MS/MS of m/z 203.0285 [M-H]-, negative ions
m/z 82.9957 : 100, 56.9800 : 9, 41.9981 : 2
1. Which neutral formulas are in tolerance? C4H7F3N2O4 (-0.1 ppm), C10H8N2OS (+0.2 ppm), C9H10ClFO2 (+2.2 ppm), C5H11F2O4P (-2.6 ppm), C8H10FO3P (+3.0 ppm); 6 CHNOPSFCl formulas within 5 ppm
2. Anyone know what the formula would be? C10H8N2OS
3. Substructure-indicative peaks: 41.9981 = cyanate
4. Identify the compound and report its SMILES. O=C(Nc1cccnc1)c1cccs1
5. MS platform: Orbitrap ID-X
6. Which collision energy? NCE 60
